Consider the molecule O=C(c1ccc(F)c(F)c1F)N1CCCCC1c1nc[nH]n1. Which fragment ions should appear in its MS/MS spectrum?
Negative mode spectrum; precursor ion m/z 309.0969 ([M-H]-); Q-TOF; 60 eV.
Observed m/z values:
111.0048 999
113.0144 125
120.0268 85
121.0531 59
131.0136 83
140.0239 87
187.0329 192
214.0413 116
CCS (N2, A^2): 174.5
